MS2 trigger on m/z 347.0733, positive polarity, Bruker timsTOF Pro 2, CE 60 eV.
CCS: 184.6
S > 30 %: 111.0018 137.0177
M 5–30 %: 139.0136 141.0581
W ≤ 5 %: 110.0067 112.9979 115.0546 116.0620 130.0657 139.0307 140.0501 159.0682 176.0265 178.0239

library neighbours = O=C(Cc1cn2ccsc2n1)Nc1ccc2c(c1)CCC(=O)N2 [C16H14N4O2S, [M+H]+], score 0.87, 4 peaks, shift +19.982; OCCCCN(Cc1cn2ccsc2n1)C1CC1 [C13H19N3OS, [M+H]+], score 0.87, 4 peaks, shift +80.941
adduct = [M+H]+
candidate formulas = C16H15ClN4OS (+1.5 ppm), C11H10ClF3N8 (-2.5 ppm), C12H15ClN4O6 (-5.7 ppm), C12H19N4O2PS2 (-7.7 ppm); 121 CHNOPSFCl formulas within 10 ppm
formula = C16H15ClN4OS
fragments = 176.0265 C10H7ClN+; 141.0581 C10H7N+; 140.0501 C10H6N+; 137.0177 C6H5N2S+; 116.0620 C9H8+
smiles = O=C(NCc1cn2ccsc2n1)N1CCc2ccc(Cl)cc2C1
